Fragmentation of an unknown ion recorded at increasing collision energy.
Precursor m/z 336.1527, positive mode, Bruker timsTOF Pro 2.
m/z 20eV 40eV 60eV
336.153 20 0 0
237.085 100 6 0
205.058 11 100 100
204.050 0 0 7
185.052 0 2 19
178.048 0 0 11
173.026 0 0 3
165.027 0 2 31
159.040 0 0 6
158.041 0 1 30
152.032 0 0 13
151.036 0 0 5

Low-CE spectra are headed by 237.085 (C12H11F2N2O+); high-CE spectra are headed by 205.058 (C11H7F2N2+).
ADDUCT	[M+H]+
FRAGMENTS	237.085 C12H11F2N2O+; 205.058 C11H7F2N2+; 178.048 C10H6F2N+; 165.027 C8H3F2N2+; 152.032 C8H4F2N+
FORMULA	C17H19F2N3O2
NAME	3,5-difluoro-4-[(2S,4S)-4-methoxy-2-(pyrrolidine-1-carbonyl)pyrrolidin-1-yl]benzonitrile
SMILES	COC1CC(C(=O)N2CCCC2)N(c2c(F)cc(C#N)cc2F)C1
